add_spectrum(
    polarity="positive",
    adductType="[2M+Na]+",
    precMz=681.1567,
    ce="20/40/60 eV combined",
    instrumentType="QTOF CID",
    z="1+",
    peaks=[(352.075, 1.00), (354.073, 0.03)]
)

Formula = C16H15N3O3S
